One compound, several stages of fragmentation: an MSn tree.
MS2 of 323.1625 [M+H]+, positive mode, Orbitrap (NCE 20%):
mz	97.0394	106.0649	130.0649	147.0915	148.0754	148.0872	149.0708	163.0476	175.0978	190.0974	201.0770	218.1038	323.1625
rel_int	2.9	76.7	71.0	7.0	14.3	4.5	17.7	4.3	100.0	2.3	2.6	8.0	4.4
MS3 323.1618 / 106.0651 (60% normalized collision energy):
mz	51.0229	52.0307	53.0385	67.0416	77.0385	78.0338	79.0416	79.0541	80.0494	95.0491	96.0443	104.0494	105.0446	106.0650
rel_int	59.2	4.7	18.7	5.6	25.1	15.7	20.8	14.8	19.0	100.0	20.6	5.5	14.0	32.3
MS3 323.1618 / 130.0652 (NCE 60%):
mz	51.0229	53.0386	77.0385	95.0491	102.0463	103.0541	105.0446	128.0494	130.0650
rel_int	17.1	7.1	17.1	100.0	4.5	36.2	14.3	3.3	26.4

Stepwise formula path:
C17H19N6O+, minus C10H11N5O gives C7H8N+
- Anyone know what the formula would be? C17H18N6O
- Write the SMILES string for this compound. O=C(NCCc1ccncc1)NCc1cn(-c2ccccc2)nn1
